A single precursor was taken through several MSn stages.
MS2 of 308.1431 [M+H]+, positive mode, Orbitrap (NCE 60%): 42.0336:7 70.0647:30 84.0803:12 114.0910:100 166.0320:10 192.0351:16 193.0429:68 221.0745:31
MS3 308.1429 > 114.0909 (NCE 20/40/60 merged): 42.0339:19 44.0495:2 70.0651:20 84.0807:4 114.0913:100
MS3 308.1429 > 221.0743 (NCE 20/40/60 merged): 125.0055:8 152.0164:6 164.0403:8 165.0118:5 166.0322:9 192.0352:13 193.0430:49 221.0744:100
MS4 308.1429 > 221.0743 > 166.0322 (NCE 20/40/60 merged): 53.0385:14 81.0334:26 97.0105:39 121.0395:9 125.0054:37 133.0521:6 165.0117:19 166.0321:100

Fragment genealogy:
C15H22N3O2S+ -(C9H10N2OS)-> C6H12NO+
C15H22N3O2S+ -(C4H9NO)-> C11H13N2OS+ -(C3H5N)-> C8H8NOS+
1. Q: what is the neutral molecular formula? C15H21N3O2S
2. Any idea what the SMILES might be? CCOc1ccc2nc(NCCN3CCOCC3)sc2c1
